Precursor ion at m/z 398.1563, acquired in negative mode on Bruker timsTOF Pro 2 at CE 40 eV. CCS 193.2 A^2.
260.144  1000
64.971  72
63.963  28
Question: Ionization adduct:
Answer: [M-H]-
Question: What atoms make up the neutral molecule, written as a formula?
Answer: C18H26FN3O4S
Question: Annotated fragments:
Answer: 260.144 C11H22N3O2S-; 64.971 HO2S-
Question: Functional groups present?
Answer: carboxylic acid, tertiary amine, sulfonamide, benzene ring, piperidine, piperazine, aryl fluoride
Question: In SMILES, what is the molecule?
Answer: CN1CCCCC1CN1CCN(S(=O)(=O)c2cc(F)cc(C(=O)O)c2)CC1
Question: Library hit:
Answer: 3-fluoro-5-({4-[(1-methylpiperidin-2-yl)methyl]piperazin-1-yl}sulfonyl)benzoic acid
